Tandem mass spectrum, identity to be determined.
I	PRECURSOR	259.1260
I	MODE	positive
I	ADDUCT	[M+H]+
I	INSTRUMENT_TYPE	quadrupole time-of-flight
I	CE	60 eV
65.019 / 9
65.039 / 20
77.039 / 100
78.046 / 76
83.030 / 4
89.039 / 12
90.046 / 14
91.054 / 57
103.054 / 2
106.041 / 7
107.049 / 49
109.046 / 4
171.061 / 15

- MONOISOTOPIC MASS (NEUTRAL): 258.1180
- What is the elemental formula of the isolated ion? C12H17F2N2O2+
- Formula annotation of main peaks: 171.061 C9H9F2O+, 107.049 C7H7O+, 91.054 C7H7+, 90.046 C7H6+, 89.039 C7H5+, 78.046 C6H6+, 77.039 C6H5+, 65.039 C5H5+
- Which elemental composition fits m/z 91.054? C7H7+
- m/z 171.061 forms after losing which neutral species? C3H8N2O
- So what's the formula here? C12H16F2N2O2
- Unsaturation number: 5
- Annotation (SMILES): CCNC(=O)NCc1cccc(OCC(F)F)c1
- Name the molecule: 1-{[3-(2,2-difluoroethoxy)phenyl]methyl}-3-ethylurea
